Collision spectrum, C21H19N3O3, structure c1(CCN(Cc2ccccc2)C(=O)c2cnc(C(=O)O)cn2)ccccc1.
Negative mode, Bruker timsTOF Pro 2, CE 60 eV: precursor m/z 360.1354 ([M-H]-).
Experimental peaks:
185.070 (0.06) 183.057 (0.05) 140.051 (0.06) [C10H6N-] 134.034 (0.04) 132.046 (0.03) [C8H6NO-]
121.029 (0.45) 120.020 (1.00) [C5H2N3O-] 116.052 (0.10) [C8H6N-] 107.022 (0.04) 106.018 (0.04) [C5H2N2O-]
93.010 (0.15) [C4HN2O-] 91.055 (0.06) [C7H7-] 79.030 (0.12) [C4H3N2-] 65.997 (0.12) 65.014 (0.16)
